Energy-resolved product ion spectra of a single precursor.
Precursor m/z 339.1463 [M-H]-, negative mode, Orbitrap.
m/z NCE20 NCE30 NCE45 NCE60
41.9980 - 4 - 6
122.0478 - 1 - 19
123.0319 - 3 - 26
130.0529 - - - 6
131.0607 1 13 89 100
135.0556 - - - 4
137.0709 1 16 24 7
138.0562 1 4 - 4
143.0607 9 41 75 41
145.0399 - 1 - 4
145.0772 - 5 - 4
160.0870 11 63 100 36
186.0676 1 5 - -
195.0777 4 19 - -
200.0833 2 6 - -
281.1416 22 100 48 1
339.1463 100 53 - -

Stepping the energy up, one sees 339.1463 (C18H19N4O3-) lose its lead to 131.0607 (C8H7N2-).
Annotate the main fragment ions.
281.1416 C16H17N4O-, 195.0777 C9H11N2O3-, 160.0870 C9H10N3-, 143.0607 C9H7N2-, 137.0709 C7H9N2O-, 131.0607 C8H7N2-
So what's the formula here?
C18H20N4O3
Structure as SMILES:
COc1cn(CC(=O)NCCc2nc3ccccc3[nH]2)c(C)cc1=O
So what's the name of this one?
EiM08-43218
